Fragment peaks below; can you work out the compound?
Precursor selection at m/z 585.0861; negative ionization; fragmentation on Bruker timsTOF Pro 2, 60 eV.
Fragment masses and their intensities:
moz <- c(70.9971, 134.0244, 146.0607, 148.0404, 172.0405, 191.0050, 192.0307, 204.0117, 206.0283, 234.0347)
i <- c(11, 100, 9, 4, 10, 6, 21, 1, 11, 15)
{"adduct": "[2M-H]-", "formula": "C12H11N3O4S", "smiles": "Cc1nnsc1C(=O)Nc1cccc(OCC(=O)O)c1"}
